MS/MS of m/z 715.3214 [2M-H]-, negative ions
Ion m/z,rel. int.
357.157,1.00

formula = C18H22N4O4
fragments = 357.157 C18H21N4O4-
instrument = Bruker timsTOF Pro 2
collision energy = 20 eV
ccs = 262.1
